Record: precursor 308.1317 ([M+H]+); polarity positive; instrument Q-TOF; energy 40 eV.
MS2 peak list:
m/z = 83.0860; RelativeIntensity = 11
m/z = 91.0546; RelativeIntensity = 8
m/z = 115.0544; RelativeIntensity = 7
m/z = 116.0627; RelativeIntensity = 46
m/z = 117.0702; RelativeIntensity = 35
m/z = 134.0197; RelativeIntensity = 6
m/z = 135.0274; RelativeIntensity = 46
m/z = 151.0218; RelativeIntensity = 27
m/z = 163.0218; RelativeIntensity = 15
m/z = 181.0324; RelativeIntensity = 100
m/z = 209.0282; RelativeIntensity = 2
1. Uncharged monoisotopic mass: 307.1242
2. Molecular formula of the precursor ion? C16H22NO3S+
3. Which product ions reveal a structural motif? 91.0546 = benzyl/tropylium
4. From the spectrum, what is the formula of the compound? C16H21NO3S
5. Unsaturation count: 7
6. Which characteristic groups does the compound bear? amide; benzene ring
7. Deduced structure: CC1(NC(=O)C2CCS(=O)(=O)c3ccccc32)CCCC1
